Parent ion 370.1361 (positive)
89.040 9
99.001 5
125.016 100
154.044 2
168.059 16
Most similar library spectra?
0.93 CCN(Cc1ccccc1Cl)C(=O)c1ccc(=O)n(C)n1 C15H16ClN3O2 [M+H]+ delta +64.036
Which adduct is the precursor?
[M+H]+
Neutral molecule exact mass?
369.1278
Deduce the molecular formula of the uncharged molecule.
C17H24ClN3O2S
Best-matching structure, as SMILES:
CC(C)(CC#N)CS(=O)(=O)N1CCN(Cc2cccc(Cl)c2)CC1
MS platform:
Bruker timsTOF Pro 2
Collision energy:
60 eV
CCS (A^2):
184.8
